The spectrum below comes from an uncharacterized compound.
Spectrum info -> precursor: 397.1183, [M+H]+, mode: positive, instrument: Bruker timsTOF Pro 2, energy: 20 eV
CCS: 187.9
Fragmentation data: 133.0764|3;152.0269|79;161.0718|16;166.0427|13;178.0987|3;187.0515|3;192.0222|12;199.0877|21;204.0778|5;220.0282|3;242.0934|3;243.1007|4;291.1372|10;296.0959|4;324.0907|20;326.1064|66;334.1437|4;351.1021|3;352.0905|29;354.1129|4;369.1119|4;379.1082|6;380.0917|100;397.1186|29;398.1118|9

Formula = C19H17ClN6O2
Smiles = Cc1c(C(=O)Nc2ccc3c(c2)N(C(N)=O)CC3)nnn1-c1ccccc1Cl
Name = 6-[1-(2-chlorophenyl)-5-methyl-1H-1,2,3-triazole-4-amido]-2,3-dihydro-1H-indole-1-carboxamide
